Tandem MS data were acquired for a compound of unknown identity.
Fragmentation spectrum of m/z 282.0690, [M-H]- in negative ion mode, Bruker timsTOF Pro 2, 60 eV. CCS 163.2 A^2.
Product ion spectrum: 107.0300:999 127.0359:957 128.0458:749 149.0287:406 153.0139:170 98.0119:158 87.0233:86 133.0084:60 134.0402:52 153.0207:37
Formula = C12H11F2N3O3
Groups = amide, phenol, benzene ring, aryl fluoride
Smiles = CN(Cc1noc(O)n1)C(=O)Cc1cc(F)ccc1F
